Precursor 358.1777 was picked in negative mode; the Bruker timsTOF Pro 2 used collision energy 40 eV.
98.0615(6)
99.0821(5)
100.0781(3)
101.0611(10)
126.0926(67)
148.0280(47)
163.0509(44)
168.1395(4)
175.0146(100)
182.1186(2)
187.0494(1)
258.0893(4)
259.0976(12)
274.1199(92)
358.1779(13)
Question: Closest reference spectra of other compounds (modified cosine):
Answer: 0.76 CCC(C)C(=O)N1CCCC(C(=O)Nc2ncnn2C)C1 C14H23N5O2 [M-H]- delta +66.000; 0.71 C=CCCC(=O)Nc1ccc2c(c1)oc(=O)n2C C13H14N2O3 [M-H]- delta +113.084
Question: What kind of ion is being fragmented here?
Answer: [M-H]-
Question: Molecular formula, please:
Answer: C19H25N3O4
Question: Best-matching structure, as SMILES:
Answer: CCC(C)C(=O)N1CCCC(C(=O)Nc2ccc3c(c2)oc(=O)n3C)C1
